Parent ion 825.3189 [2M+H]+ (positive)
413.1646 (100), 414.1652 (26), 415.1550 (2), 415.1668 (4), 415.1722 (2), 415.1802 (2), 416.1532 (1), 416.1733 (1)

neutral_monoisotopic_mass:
412.1569
Chemical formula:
C21H24N4O3S
Instrument:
Bruker timsTOF Pro 2
Collision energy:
20 eV
CCS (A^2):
278.7
